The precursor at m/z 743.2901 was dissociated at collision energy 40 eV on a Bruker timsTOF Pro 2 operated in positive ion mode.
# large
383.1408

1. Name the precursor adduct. [2M+Na]+
2. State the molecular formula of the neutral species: C19H24N2O3S
3. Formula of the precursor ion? C38H48N4NaO6S2+
